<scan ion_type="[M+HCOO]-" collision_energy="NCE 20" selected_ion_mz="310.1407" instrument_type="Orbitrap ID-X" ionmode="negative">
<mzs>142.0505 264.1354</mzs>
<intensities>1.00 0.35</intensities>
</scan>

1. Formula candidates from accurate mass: C13H19N3O3 (-0.5 ppm), C8H20ClN7O (+2.7 ppm), C10H20FN3O4 (-4.9 ppm); 5 CHNOPSFCl formulas within 5 ppm
2. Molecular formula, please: C13H19N3O3
3. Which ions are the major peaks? 264.1354 C13H18N3O3-; 142.0505 C6H8NO3-
4. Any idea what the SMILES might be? Cc1ccc(NC(=O)NC2(CO)CCOC2)c(C)n1
